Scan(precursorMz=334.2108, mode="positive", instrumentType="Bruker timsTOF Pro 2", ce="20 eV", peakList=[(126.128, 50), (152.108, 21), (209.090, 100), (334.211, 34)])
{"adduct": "[M+H]+", "neutral_mass": "333.2028", "formula": "C16H26F3N3O", "smiles": "O=C(NCC1CCN(CC(F)(F)F)C1)N1CCCC2CCCC21"}
